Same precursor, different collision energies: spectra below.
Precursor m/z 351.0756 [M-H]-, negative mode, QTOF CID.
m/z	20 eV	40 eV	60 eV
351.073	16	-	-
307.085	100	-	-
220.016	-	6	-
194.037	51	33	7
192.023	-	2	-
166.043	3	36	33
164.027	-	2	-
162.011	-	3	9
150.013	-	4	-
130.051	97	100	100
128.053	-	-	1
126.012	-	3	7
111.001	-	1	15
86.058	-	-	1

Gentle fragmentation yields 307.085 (C15H16ClN2O3-) as the main ion, while stronger fragmentation makes 130.051 (C5H8NO3-) the main ion.
Question: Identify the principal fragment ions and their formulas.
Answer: 307.085 C15H16ClN2O3-, 194.037 C10H9ClNO-, 166.043 C9H9ClN-, 130.051 C5H8NO3-, 111.001 C6H4Cl-
Question: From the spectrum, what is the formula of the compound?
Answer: C16H17ClN2O5
Question: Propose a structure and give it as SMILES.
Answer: O=C(O)C1COCCN1C(=O)C1CCN(c2ccc(Cl)cc2)C1=O
